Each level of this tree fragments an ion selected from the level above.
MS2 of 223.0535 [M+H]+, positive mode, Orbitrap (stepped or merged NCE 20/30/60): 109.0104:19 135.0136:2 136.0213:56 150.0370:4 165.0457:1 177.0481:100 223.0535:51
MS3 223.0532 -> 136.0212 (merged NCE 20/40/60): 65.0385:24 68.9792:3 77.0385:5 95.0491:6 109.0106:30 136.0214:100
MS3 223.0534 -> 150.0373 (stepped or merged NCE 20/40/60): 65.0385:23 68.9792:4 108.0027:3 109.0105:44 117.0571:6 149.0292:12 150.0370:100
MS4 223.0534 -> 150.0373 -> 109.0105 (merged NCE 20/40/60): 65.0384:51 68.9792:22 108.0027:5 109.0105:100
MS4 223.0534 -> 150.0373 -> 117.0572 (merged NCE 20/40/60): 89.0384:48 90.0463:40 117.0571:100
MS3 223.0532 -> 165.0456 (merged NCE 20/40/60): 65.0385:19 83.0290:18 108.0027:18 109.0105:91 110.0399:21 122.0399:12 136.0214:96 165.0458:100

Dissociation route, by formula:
C10H11N2O2S+ -(C3H5NO2)-> C7H6NS+
Formula	C10H10N2O2S
Smiles	CN(CC(=O)O)c1nc2ccccc2s1
